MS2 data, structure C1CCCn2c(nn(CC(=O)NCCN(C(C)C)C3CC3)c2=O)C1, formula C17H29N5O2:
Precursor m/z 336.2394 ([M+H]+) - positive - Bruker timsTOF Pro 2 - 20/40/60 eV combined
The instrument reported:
72.045  2 "C3H6NO+"
96.082  22 "C6H10N+"
166.098  100 "C8H12N3O+"
194.129  4
237.135  35 "C11H17N4O2+"
336.240  68 "C17H30N5O2+"
Ion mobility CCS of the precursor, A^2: 181.6
